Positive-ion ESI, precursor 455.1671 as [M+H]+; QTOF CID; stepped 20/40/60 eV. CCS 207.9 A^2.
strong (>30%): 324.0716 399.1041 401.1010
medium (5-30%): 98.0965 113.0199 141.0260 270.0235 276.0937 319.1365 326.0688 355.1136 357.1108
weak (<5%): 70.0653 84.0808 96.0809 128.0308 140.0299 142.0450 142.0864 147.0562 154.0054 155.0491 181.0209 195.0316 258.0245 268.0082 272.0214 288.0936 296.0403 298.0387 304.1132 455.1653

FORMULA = C21H25ClF2N4O3
PRECURSOR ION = C21H26ClF2N4O3+
NEUTRAL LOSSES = C4H8 (butene) to 399.1041; C5H8O2 (a Boc group, as isobutene + CO2) to 355.1136
GROUPS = carbamate; benzene ring; piperidine; aryl fluoride; aryl chloride
SMILES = CN(C(=O)OC(C)(C)C)C1CCCN(c2cnn(-c3ccc(F)cc3F)c(=O)c2Cl)C1
